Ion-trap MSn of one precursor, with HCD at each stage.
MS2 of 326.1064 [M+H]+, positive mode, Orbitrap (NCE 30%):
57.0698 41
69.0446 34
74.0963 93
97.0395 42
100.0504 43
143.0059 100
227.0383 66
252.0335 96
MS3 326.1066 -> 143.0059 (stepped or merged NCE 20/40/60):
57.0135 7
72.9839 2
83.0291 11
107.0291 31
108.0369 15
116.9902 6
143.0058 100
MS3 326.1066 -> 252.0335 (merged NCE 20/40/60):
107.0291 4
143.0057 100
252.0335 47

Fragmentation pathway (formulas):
C15H18ClFN3O2+ -(C8H13N3O2)-> C7H5ClF+
C15H18ClFN3O2+ -(C4H10O)-> C11H8ClFN3O+
formula	C15H17ClFN3O2
smiles	CCCCNC(=O)Cc1noc(Cc2ccc(F)cc2Cl)n1
